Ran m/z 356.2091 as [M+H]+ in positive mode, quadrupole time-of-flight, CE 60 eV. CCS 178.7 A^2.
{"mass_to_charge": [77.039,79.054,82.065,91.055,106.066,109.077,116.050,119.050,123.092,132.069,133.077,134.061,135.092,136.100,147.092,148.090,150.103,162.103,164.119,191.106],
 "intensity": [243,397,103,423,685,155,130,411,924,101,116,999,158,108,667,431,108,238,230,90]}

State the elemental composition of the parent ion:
C19H26N5O2+
Annotation, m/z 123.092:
C7H11N2+
Product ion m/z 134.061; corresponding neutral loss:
C11H18N4O
What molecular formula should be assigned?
C19H25N5O2
What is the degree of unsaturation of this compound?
10
Proposed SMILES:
Cc1nn(C)c(C)c1C1C(NCc2cccc(C(N)=O)c2)CC(=O)N1C
